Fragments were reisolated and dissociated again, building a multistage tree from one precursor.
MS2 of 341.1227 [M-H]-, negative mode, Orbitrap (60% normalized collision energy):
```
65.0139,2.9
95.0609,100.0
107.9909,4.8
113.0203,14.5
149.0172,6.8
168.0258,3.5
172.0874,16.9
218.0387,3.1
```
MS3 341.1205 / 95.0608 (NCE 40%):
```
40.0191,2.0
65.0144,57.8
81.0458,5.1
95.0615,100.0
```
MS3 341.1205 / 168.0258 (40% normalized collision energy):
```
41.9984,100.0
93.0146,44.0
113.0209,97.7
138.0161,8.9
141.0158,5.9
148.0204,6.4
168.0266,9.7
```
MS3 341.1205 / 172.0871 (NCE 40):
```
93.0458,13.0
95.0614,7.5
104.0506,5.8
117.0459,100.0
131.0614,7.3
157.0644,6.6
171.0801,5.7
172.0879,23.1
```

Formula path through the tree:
C18H15F2N4O-, minus C13H8F2N2O gives C5H7N2-
C18H15F2N4O-, minus C8H5F2NO gives C10H10N3-
What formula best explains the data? C18H16F2N4O. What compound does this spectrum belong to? N-[(3,5-DIFLUOROPHENYL)METHYL]-6-(3,5-DIMETHYL-1H-PYRAZOL-1-YL)PYRIDINE-3-CARBOXAMIDE. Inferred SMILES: Cc1cc(C)n(-c2ccc(C(=O)NCc3cc(F)cc(F)c3)cn2)n1.
